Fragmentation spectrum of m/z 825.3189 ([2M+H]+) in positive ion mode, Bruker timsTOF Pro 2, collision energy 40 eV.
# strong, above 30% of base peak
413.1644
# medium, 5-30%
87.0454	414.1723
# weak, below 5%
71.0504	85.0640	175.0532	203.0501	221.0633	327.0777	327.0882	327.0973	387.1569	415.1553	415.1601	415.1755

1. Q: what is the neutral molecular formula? C21H24N4O3S
2. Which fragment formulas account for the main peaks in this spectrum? 413.1644 C21H25N4O3S+, 221.0633 C12H13O2S+
3. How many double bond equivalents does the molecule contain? 12
4. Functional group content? amide, lactam, thioether, benzene ring, pyridine, piperazine
5. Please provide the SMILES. O=C1CN(c2ccc(NC(=O)c3ccccc3SCC3CCCO3)cn2)CCN1
